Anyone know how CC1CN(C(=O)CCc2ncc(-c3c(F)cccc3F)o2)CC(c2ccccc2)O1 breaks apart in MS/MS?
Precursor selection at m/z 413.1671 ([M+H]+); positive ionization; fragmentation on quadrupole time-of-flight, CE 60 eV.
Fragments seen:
Peak m/z  rel. int. [%]
119.0297  4
127.0360  3
133.0453  3
139.0361  100
141.0155  2
153.0515  8
194.0416  20
208.0573  5
Ion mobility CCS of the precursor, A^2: 206.1
